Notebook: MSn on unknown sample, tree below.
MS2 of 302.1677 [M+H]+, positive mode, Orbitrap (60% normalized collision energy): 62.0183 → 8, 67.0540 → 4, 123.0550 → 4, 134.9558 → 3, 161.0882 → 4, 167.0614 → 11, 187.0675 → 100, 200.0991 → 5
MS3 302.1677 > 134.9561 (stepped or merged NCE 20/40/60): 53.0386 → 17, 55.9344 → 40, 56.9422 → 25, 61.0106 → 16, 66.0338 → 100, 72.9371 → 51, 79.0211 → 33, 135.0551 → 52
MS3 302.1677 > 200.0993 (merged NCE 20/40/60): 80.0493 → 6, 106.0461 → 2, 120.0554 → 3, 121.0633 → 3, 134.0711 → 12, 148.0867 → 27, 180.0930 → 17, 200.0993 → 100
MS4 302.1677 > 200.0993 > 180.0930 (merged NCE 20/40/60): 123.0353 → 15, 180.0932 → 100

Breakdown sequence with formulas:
C14H22F2N3O2+ -(C5H10O2)-> C9H12F2N3+ -(FH)-> C9H11FN3+
Which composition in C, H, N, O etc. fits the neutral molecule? C14H21F2N3O2
Top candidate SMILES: Cc1nn(CC(F)F)c(C)c1C(=O)N(C)C1CCCOC1
